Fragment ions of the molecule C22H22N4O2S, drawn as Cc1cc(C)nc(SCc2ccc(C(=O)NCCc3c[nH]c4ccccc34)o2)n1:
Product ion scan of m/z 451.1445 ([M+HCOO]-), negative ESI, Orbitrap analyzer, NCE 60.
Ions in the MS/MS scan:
139.0327 = 100 | 44.9976 = 26 | 57.9751 = 8 |
191.0639 = 3 = C10H11N2S- | 41.9980 = 2 = CNO- | 85.0111 = 2 = C4H5S-
